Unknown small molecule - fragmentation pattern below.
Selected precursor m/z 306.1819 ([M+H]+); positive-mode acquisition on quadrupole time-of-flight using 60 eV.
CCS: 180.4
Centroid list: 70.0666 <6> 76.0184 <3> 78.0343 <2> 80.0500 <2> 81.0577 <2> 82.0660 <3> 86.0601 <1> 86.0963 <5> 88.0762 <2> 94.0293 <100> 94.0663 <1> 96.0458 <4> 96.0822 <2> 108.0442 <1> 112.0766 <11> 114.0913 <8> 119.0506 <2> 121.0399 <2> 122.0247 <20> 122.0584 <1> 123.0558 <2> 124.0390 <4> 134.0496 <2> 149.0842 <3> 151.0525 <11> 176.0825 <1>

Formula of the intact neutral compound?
C16H23N3O3
Write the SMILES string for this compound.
CN1CCOC(CN(CC2CC2)C(=O)c2cncc(O)c2)C1
